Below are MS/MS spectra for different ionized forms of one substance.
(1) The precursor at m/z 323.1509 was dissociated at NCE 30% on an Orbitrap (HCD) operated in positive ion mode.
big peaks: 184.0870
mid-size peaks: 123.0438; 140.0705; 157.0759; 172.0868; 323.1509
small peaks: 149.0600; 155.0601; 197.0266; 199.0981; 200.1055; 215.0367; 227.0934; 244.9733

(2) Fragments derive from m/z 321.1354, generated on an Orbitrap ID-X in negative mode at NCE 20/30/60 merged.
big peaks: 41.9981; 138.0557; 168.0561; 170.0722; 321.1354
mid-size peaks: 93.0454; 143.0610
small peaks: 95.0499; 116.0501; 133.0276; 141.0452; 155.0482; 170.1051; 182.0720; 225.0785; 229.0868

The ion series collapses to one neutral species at 322.1436 from 323.1509 as [M+H]+; 322.1427 from 321.1354 as [M-H]-.
formula: C18H18N4O2
fragments: from the [M-H]- precursor, 170.0722 C10H8N3-; 168.0561 C10H6N3-; 143.0610 C9H7N2-; 138.0557 C7H8NO2-; 41.9981 CNO-
smiles: Cc1cc(C(=O)N2CCc3[nH]cnc3C2c2cccnc2)oc1C
